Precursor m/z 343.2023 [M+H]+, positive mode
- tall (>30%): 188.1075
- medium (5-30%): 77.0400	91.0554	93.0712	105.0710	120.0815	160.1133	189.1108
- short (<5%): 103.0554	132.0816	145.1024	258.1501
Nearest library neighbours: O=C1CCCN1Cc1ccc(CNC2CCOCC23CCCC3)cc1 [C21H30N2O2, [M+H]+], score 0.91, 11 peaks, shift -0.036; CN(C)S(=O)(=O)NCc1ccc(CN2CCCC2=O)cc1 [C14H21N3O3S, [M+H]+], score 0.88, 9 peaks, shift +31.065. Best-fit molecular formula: C20H26N2O3. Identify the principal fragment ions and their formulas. 188.1075 C12H14NO+; 160.1133 C11H14N+; 120.0815 C8H10N+; 105.0710 C8H9+; 103.0554 C8H7+; 93.0712 C7H9+; 91.0554 C7H7+; 77.0400 C6H5+. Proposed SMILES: O=C(NCc1ccc(CN2CCCC2=O)cc1)C1CC12CCOCC2. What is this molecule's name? N-({4-[(2-oxopyrrolidin-1-yl)methyl]phenyl}methyl)-6-oxaspiro[2.5]octane-1-carboxamide. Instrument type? Bruker timsTOF Pro 2. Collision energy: 40 eV. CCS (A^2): 174.3.
